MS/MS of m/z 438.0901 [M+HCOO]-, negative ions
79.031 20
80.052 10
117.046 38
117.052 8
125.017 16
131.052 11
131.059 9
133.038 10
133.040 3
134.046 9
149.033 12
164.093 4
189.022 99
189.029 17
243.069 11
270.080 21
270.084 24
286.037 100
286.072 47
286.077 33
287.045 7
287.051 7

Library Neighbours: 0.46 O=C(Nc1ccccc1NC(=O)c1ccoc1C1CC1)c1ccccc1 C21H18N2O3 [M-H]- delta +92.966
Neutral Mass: 393.0914
Formula: C18H20ClN3O3S
Smiles: COC(=O)C1(NC(=O)c2cnn(Cc3ccccc3Cl)c2)CCSCC1
Instrument: Bruker timsTOF Pro 2
Collision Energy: 60 eV
Ccs: 202.2
